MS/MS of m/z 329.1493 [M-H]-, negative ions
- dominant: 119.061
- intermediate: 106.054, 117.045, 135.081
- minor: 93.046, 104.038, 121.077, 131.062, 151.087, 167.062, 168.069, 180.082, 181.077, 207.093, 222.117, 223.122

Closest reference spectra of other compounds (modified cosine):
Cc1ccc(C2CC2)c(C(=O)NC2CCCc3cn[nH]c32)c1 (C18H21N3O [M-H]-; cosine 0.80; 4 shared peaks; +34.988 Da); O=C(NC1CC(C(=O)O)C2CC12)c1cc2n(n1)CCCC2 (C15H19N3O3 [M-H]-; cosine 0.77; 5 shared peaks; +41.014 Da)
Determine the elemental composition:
C18H22N2O4
Peak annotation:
135.081 C9H11O-, 121.077 C7H9N2-, 119.061 C7H7N2-, 117.045 C7H5N2-, 106.054 C6H6N2-
Proposed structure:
COCc1cccc(Cn2cc(C3OCCCC3C(=O)O)cn2)c1
MS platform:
Bruker timsTOF Pro 2
Energy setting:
60 eV
CCS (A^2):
178.6
